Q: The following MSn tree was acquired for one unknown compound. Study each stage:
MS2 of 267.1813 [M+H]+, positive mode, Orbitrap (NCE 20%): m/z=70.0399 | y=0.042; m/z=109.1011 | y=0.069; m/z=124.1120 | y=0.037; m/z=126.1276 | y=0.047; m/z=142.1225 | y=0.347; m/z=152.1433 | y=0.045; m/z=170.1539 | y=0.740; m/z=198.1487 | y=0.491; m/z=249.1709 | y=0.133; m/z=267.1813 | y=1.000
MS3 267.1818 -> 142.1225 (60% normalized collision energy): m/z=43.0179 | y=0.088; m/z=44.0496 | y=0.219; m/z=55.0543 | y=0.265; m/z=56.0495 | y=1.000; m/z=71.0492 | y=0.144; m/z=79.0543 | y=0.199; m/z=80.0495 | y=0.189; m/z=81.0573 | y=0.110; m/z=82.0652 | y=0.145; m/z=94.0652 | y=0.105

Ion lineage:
C13H23N4O2+ -(C5H7N3O)-> C8H16NO+
Composition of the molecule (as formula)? C13H22N4O2. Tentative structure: CCCC1(CO)CCCN1C(=O)C(C)n1cncn1.
